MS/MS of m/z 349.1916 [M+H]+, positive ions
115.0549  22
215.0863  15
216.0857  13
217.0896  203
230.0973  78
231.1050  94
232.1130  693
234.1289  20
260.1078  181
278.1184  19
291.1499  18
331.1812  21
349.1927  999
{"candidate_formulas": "C22H24N2O2 (+1.6 ppm), C14H25F5N2O2 (+2.0 ppm), C18H30ClFO3 (-7.0 ppm), C11H24N8O5 (-7.6 ppm), C10H21F5N8 (+9.7 ppm); 42 CHNOPSFCl formulas within 10 ppm", "formula": "C22H24N2O2", "fragments": "260.1078 C18H14NO+; 232.1130 C17H14N+; 217.0896 C16H11N+", "groups": "amide, alcohol, benzene ring, pyridine", "smiles": "Cc1nc2ccccc2c(-c2ccccc2)c1CC(=O)N(C)C(C)CO", "instrument": "Bruker timsTOF Pro 2", "collision_energy": "stepped 20/40/60 eV", "ccs": "184.1"}
